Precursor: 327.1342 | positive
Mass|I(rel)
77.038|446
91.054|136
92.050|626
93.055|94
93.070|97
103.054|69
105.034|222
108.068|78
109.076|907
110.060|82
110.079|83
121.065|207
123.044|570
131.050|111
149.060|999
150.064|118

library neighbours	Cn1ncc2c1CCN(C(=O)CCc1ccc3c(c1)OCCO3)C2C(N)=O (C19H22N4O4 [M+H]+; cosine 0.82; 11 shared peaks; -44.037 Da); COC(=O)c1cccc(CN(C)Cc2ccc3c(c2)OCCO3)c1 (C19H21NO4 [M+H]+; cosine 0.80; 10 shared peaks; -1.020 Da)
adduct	[M+H]+
neutral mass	326.1267
candidate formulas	C18H18N2O4 (+0.8 ppm), C12H27N2O2PS2 (+5.4 ppm), C14H24ClFO5 (-8.3 ppm); 56 CHNOPSFCl formulas within 10 ppm
formula	C18H18N2O4
smiles	c1c(NC(C)=O)cccc1NC(=O)Cc1ccc2c(c1)OCCO2
instrument	Bruker timsTOF Pro 2
collision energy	60 eV
ccs	179.8
